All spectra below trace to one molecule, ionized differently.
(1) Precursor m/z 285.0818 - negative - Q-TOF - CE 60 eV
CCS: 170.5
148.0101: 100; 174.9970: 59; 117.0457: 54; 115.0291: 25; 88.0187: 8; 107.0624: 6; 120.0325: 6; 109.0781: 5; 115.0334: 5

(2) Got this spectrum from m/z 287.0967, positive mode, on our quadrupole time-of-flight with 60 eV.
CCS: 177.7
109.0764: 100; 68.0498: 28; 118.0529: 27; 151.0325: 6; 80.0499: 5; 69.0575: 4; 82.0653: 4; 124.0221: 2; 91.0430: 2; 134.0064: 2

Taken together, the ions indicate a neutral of 286.0891 from 285.0818 as [M-H]-, 286.0894 from 287.0967 as [M+H]+.
Anyone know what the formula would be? C14H14N4OS
For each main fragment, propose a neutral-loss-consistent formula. from the [M-H]- precursor, 174.9970 C8H3N2OS-; 148.0101 C7H4N2S-; 120.0325 C6H4N2O-; 117.0457 C7H5N2-; 107.0624 C6H7N2-
What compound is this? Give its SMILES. Cc1n[nH]c(C)c1CC(=O)Nc1ccc2sncc2c1
